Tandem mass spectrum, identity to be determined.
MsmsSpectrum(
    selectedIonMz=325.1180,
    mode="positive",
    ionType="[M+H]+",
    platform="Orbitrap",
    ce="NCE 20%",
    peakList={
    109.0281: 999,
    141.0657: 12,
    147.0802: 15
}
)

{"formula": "C18H16N2O4", "groups": "amide; benzene ring; furan", "smiles": "c1cccc2ccc(OCC(=O)NNC(=O)c3ccoc3C)cc12"}
